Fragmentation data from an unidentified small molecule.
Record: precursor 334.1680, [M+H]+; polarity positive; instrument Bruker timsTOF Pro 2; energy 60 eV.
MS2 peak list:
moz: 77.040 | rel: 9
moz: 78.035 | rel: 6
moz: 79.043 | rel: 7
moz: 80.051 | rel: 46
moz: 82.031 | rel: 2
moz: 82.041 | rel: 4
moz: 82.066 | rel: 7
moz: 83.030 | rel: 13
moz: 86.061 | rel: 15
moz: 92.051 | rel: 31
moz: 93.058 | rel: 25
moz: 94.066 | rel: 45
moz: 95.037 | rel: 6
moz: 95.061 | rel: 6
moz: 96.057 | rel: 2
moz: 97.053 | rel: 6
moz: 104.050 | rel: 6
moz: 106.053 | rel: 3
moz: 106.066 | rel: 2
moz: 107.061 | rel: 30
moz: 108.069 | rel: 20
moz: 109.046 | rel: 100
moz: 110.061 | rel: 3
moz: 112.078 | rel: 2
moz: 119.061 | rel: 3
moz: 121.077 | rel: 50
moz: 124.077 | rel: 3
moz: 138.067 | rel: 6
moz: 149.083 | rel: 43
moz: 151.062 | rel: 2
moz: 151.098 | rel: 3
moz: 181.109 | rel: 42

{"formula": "C16H20FN5O2", "smiles": "COC1CN(CC(=O)NCc2ccccc2F)CC1c1c[nH]nn1"}
